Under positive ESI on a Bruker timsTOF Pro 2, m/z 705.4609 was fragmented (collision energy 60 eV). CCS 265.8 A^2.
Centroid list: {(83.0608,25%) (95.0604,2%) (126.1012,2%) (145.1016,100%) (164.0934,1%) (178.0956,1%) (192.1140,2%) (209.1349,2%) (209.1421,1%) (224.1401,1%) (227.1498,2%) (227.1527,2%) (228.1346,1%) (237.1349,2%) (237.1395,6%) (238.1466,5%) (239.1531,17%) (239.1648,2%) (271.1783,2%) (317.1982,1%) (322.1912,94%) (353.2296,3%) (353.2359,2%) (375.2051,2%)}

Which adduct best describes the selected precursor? [2M+H]+
Empirical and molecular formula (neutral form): C21H28N4O
Annotate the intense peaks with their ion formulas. 322.1912 C20H24N3O+, 239.1531 C16H19N2+, 238.1466 C16H18N2+, 237.1395 C16H17N2+, 145.1016 C11H13+, 83.0608 C4H7N2+
Moieties: lactam; secondary amine; benzene ring; imidazole
Top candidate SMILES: CN1C(=O)CCC(NCc2ccc3c(c2)CCCC3)C1c1nccn1C
